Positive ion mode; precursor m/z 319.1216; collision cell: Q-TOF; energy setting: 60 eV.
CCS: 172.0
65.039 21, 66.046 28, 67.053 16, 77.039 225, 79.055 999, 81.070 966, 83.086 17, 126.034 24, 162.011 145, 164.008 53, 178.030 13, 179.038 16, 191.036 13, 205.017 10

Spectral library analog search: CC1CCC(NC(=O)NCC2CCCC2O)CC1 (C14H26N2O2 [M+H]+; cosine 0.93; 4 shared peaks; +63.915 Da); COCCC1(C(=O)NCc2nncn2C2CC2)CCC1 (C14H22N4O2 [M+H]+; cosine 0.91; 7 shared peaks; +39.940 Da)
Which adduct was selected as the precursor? [M+H]+
Formulas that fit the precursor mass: C12H22ClF3N2S (-0.3 ppm), C9H17F3N4O5 (-2.5 ppm), C17H19ClN2O2 (+2.6 ppm), C12H25ClFO4P (-6.2 ppm); 58 CHNOPSFCl formulas within 10 ppm
Give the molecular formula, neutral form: C17H19ClN2O2
Write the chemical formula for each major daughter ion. 162.011 C9H5ClN+; 81.070 C6H9+; 79.055 C6H7+; 77.039 C6H5+
Diagnostic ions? 77.039 = phenyl
Canonical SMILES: c12nc(NC(=O)C3(CCOC)CCC3)ccc1cccc2Cl
